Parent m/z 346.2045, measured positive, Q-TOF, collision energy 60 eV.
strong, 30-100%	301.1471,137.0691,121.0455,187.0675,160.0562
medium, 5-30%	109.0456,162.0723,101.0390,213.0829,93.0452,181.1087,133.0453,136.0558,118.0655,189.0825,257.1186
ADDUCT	[M+H]+
NEUTRAL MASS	345.1965
PRECURSOR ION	C18H25FN5O+
FORMULA	C18H24FN5O
SMILES	CN(C)C(CNc1cc(N2CCOCC2)ncn1)c1ccc(F)cc1
